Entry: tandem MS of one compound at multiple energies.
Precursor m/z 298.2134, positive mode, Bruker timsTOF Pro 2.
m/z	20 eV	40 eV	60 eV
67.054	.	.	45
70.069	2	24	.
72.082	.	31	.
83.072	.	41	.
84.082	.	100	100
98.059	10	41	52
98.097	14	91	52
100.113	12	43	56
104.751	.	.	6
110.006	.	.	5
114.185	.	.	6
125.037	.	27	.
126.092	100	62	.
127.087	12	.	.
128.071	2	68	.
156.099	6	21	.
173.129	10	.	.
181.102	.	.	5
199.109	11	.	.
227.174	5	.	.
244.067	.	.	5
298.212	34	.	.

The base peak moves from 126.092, C7H12NO+, at the lowest energy to 84.082, C5H10N+, at the highest.
1. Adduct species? [M+H]+
2. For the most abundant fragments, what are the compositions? 199.109 C9H15N2O3+, 128.071 C6H10NO2+, 127.087 C6H11N2O+, 126.092 C7H12NO+, 100.113 C6H14N+, 98.097 C6H12N+, 98.059 C5H8NO+, 84.082 C5H10N+
3. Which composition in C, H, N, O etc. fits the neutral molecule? C15H27N3O3
4. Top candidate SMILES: CCOC(=O)N1CCC(NC(=O)N(CC)CC2CC2)CC1
